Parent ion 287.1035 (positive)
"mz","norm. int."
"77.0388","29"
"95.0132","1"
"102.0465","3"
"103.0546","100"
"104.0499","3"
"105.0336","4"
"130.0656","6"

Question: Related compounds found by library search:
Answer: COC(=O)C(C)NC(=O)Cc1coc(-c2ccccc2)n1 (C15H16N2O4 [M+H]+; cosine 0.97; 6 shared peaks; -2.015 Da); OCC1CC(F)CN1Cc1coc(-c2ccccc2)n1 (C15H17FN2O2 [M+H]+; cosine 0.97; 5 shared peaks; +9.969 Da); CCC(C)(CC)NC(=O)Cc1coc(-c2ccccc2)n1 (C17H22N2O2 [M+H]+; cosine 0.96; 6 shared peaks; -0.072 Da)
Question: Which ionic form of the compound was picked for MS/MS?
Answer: [M+H]+
Question: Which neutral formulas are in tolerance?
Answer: C8H14N8O2S (+0.6 ppm), C12H21ClF2OS (-2.6 ppm), C15H14N2O4 (+3.0 ppm), C10H23ClN2OS2 (+7.7 ppm), C6H13F3N8S (+9.2 ppm); 39 CHNOPSFCl formulas within 10 ppm
Question: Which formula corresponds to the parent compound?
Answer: C15H14N2O4
Question: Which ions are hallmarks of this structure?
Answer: 77.0388 = phenyl
Question: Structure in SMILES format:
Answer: O=C(O)C1(C(=O)NCc2coc(-c3ccccc3)n2)CC1
Question: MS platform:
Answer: Bruker timsTOF Pro 2
Question: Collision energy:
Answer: 60 eV
Question: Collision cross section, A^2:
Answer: 165.1
